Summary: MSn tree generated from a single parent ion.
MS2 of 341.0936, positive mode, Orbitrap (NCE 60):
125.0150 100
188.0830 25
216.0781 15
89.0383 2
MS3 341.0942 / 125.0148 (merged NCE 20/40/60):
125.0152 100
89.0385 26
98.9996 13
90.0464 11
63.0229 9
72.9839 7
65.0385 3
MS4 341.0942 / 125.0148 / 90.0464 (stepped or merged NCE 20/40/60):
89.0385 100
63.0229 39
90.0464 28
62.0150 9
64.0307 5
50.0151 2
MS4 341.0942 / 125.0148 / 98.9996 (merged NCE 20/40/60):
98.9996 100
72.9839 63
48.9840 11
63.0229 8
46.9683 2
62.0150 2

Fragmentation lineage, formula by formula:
C20H18ClO3+, minus C13H12O3 gives C7H6Cl+, minus Cl gives C7H6+
C20H18ClO3+, minus C13H12O3 gives C7H6Cl+, minus C2H2 gives C5H4Cl+
1. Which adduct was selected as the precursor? [M+H]+
2. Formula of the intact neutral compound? C20H17ClO3
3. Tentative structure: O=c1oc2cc(OCc3ccccc3Cl)ccc2c2c1CCCC2
